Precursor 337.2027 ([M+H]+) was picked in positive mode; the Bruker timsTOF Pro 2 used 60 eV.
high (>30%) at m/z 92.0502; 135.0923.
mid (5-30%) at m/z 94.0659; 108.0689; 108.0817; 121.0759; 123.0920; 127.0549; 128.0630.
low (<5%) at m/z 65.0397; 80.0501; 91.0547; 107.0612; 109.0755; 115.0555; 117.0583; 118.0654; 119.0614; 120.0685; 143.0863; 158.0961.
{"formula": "C20H24N4O", "smiles": "CN(C)c1ncccc1CNC(=O)N1Cc2ccccc2C2(CC2)C1"}
